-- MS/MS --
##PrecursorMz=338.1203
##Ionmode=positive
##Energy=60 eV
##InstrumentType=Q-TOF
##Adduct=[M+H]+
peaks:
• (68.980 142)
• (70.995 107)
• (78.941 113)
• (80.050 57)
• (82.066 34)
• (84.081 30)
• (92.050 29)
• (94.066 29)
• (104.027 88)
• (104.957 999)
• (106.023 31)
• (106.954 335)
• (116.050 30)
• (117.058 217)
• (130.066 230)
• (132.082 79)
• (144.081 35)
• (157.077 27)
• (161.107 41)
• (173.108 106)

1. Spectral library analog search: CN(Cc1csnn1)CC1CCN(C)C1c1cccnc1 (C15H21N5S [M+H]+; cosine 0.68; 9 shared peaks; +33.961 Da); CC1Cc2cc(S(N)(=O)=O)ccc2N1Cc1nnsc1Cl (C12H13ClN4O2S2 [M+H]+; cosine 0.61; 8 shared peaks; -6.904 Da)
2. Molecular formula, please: C15H20ClN5S
3. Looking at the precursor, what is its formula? C15H21ClN5S+
4. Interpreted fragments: 132.082 C9H10N+; 130.066 C9H8N+; 117.058 C8H7N+
5. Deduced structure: CN(Cc1nnsc1Cl)CC1CCN(C)C1c1cccnc1
